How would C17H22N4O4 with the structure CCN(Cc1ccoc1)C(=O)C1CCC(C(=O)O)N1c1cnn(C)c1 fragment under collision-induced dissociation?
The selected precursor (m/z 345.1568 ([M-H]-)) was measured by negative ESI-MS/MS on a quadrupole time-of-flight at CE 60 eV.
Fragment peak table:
80.0374;24 | 81.0448;3 | 92.0240;5 | 93.0454;2 | 95.0600;6 | 106.0403;19 | 107.0490;100 | 122.0728;16 | 133.0290;4 | 148.0422;3
